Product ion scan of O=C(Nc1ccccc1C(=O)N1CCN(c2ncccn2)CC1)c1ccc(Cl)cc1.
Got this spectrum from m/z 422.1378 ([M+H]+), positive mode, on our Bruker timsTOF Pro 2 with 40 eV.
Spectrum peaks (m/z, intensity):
258.0318 999 C14H9ClNO2+
165.1141 457 C8H13N4+
122.0720 439 C6H8N3+
146.0243 234 C8H4NO2+
138.9956 227 C7H4ClO+
148.0876 26 C8H10N3+
CCS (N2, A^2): 189.7
